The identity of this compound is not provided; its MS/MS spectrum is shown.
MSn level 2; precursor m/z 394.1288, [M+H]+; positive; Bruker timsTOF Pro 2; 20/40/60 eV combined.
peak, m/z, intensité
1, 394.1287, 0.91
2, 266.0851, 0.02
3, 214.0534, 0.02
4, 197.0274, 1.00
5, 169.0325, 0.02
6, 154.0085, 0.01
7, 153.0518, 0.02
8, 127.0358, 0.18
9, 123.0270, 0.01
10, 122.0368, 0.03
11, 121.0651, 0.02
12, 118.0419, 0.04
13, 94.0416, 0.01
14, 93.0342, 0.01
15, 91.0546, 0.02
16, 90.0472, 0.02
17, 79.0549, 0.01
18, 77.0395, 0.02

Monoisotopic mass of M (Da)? 393.1210. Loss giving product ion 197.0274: C11H13F2N. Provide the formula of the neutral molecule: C20H21F2NO3S. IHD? 10. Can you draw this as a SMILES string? Cc1ccc(C(=O)N2CCCC2Cc2cc(F)ccc2F)cc1S(C)(=O)=O.
